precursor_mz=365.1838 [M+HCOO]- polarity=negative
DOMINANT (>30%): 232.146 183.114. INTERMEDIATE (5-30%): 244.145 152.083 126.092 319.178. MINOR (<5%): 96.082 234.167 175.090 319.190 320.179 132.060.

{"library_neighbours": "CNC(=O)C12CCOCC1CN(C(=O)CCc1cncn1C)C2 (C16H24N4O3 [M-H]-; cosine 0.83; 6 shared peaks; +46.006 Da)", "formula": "C16H24N4O3", "precursor_ion": "C17H25N4O5-", "groups": "amide, pyrrolidine, pyrazole", "smiles": "CNC(=O)C12CCOCC1CN(C(=O)CCc1ccn(C)n1)C2", "instrument": "Bruker timsTOF Pro 2", "collision_energy": "40 eV", "ccs": "181.0"}
